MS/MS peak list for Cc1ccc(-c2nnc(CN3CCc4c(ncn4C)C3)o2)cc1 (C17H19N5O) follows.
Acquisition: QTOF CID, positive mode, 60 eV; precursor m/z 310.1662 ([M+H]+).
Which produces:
{"peaks": [[91.0547, 8.0, "C7H7+"], [94.0531, 12.0, "C5H6N2+"], [94.0660, 3.1, "C6H8N+"], [109.0765, 100.0, "C6H9N2+"], [119.0497, 15.2], [121.0766, 8.4, "C7H9N2+"], [123.0924, 4.9, "C7H11N2+"], [150.1034, 9.4, "C8H12N3+"]]}
